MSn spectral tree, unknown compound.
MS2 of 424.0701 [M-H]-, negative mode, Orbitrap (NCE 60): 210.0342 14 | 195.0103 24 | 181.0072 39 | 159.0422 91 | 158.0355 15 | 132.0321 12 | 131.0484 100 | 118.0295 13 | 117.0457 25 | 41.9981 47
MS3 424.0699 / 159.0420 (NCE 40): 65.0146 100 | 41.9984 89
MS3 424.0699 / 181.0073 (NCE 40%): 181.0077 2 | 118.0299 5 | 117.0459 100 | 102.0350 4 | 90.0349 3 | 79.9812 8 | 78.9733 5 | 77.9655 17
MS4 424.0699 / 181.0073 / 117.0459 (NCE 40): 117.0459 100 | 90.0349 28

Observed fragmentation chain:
C17H13F3N5O3S-, minus C9H7N5O3S gives C8H6F3-
Give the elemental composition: C17H14F3N5O3S. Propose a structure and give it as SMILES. c1ccc(S(=O)(=O)NC(=O)Cc2ccc(C(F)(F)F)cc2)cc1-c1nnnn1C.
